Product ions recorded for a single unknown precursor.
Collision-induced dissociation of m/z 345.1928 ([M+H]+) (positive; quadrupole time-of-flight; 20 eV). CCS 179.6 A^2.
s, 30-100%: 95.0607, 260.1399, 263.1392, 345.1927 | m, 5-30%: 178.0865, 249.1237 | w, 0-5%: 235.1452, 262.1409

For [M+H]+ the neutral molecule weighs 345.1928 - 1.0073 = 344.1855.
43 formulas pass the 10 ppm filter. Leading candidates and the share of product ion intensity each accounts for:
C11H24N10OS 0.0 ppm, 99%
C18H24N4O3 +2.0 ppm, 100%
C13H25ClN8O +4.5 ppm, 99%
C12H25N8O2P +5.0 ppm, 99%
C16H23F3N4O +9.1 ppm, 100%
Equal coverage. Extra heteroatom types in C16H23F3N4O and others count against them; C18H24N4O3 stands (+2.0 ppm, RDBE 9).
Candidate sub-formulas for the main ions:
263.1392 C14H19N2O3+, loss of C4H6N2
249.1237 C13H17N2O3+, loss of C5H8N2
178.0865 C10H12NO2+, loss of C8H13N3O
95.0607 C5H7N2+, loss of C13H18N2O3
Substructure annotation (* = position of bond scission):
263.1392 *CN(C)C1CCN(c2cc(OC)cc(OC)c2)C1=O
249.1237 *N(C)C1CCN(c2cc(OC)cc(OC)c2)C1=O
178.0865 *CCN(*)c1cc(OC)cc(OC)c1
95.0607 *Cc1ccnn1C
Identified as COc1cc(OC)cc(N2CCC(N(C)Cc3ccnn3C)C2=O)c1 (molecular formula C18H24N4O3).
